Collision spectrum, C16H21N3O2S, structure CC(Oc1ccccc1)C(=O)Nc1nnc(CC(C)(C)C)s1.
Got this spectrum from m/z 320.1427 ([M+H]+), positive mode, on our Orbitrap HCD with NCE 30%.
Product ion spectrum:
198.1057	100	C9H16N3S+
320.1423	45	C16H22N3O2S+
227.1086	43
172.0902	23	C7H14N3S+
121.0646	10	C8H9O+
171.0824	9	C7H13N3S+
142.0432	3	C5H8N3S+
130.0193	2
